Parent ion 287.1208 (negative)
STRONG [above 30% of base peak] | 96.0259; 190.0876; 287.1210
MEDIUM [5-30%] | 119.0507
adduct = [M-H]-
formula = C16H17FN2O2
precursor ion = C16H16FN2O2-
fragments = 190.0876 C11H12NO2-; 119.0507 C8H7O-; 96.0259 C5H3FN-
smiles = CC(CCc1ccc(O)cc1)NC(=O)c1cncc(F)c1
instrument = Bruker timsTOF Pro 2
collision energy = 20 eV
ccs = 165.2
